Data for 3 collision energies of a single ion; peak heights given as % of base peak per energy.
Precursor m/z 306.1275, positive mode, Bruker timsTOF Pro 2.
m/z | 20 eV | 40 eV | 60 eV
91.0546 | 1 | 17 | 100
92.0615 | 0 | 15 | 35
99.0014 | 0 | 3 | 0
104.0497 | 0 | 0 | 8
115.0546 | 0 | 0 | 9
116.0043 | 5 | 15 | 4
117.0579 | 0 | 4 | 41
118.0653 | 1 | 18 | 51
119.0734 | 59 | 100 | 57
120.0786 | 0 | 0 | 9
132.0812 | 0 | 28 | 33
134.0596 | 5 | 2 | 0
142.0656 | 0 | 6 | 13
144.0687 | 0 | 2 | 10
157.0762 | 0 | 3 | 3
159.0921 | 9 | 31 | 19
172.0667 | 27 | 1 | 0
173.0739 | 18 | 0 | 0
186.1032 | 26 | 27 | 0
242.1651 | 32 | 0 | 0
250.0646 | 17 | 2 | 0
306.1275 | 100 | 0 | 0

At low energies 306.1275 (C15H20N3O2S+) dominates the spectrum; 91.0546 (C7H7+) does so at high energies.
{"adduct": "[M+H-H2O]+", "fragments": "250.0646 C11H12N3O2S+; 119.0734 C8H9N+; 118.0653 C8H8N+; 117.0579 C8H7N+; 91.0546 C7H7+", "formula": "C15H21N3O3S", "smiles": "CCC(C)n1cnc(S(=O)(=O)Nc2cc(CO)ccc2C)c1"}
